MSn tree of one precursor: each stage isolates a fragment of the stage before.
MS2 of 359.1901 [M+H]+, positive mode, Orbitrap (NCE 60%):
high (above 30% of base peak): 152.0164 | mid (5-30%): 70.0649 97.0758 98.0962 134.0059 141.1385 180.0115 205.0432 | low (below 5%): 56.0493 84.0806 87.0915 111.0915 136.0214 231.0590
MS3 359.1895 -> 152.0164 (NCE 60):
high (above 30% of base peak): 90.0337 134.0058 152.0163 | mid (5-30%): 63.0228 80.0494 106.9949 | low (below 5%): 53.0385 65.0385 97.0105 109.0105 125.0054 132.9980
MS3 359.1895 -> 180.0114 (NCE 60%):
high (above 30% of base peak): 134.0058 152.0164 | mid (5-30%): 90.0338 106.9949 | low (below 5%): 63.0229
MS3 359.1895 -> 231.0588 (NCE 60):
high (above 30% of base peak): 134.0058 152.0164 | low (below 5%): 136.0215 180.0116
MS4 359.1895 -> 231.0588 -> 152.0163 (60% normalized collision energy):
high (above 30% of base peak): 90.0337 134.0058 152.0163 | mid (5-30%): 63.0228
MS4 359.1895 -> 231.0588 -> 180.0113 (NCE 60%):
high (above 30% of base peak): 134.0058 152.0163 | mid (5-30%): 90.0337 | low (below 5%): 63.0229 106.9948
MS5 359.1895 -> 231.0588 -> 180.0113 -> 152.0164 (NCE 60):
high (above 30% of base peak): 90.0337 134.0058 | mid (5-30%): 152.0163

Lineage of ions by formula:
C19H27N4OS+ -(C7H16N2)-> C12H11N2OS+
formula	C19H26N4OS
smiles	n1ccc2ccsc2c1C(=O)N1CCC(N2CCN(C(C)C)CC2)C1
